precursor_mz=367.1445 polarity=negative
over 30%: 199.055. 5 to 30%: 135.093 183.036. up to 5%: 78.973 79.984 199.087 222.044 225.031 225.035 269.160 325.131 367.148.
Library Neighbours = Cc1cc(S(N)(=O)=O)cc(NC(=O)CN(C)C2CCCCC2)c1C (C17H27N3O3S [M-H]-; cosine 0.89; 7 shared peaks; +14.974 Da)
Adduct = [M-H]-
Formula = C16H24N4O4S
Fragments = 325.131 C14H21N4O3S-, 78.973 HNO2S-
Neutral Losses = C2H2O (ketene) to 325.131
Smiles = CC(=O)N1CCN(CC(=O)Nc2cc(S(N)(=O)=O)cc(C)c2C)CC1
Instrument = Bruker timsTOF Pro 2
Collision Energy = 40 eV
Ccs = 187.0
